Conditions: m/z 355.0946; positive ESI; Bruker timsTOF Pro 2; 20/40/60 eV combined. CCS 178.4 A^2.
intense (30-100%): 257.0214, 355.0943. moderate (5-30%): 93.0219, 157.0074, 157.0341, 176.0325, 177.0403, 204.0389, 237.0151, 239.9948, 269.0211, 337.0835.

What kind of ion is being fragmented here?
[M+H]+
Formula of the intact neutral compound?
C13H17F3N2O4S
Compound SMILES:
O=S(=O)(NC1CCCCC1O)c1ccc(OCC(F)(F)F)nc1
Identify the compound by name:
N-[(1S,2S)-2-hydroxycyclohexyl]-6-(2,2,2-trifluoroethoxy)pyridine-3-sulfonamide
